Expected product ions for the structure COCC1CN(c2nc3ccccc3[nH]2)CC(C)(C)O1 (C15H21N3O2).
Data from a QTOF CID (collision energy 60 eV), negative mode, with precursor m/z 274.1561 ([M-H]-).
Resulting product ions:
strong (>30%): 117.0462 131.0490 132.0569 142.0410 144.0569 168.0564
medium (5-30%): 156.0563 158.0729 170.0726 182.0725
weak (<5%): 115.0303 116.0378 130.0530 133.0415 146.0722 208.0912
